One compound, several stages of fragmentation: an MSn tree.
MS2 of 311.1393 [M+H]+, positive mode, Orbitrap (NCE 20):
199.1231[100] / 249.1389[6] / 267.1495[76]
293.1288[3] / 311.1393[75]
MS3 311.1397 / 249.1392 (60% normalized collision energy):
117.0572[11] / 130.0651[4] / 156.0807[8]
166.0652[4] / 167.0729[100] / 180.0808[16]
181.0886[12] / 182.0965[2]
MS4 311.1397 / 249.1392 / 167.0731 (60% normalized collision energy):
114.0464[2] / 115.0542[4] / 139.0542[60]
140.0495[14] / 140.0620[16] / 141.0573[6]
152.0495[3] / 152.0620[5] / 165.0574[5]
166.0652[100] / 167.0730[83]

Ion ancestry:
C18H19N2O3+, minus CH2O3 gives C17H17N2+, minus C5H8N gives C12H9N+
Formula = C18H18N2O3
Smiles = Cc1ccc(Cc2ccccn2)cc1NC(=O)C1(C(=O)O)CC1
